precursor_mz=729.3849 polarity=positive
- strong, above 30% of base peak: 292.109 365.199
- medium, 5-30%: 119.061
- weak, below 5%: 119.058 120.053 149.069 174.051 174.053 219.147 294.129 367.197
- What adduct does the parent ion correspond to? [2M+H]+
- Determine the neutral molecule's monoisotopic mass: 364.1899
- Neutral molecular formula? C21H24N4O2
- Top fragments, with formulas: 365.199 C21H25N4O2+, 292.109 C17H14N3O2+, 119.061 C7H7N2+
- Sum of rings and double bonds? 12
- Proposed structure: CCN(CC)C(=O)c1cccc(NC(=O)C(C)n2cnc3ccccc32)c1
- Identity: 3-[2-(1H-1,3-benzodiazol-1-yl)propanamido]-N,N-diethylbenzamide
- MS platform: Bruker timsTOF Pro 2
- CE: 60 eV
- Collision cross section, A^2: 262.9
